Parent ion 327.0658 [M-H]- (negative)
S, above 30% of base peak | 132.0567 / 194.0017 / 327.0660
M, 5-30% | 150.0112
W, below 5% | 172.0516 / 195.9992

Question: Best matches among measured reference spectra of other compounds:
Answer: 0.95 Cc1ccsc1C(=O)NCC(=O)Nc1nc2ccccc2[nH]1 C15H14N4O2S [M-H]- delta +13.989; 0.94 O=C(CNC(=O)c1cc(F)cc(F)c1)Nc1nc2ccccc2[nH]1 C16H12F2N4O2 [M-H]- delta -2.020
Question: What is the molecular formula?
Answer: C16H13ClN4O2
Question: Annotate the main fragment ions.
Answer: 194.0017 C9H5ClNO2-, 150.0112 C8H5ClN-, 132.0567 C7H6N3-
Question: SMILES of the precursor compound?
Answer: O=C(CNC(=O)c1cccc(Cl)c1)Nc1nc2ccccc2[nH]1
Question: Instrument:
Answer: Bruker timsTOF Pro 2
Question: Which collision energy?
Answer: 20 eV
Question: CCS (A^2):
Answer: 180.0
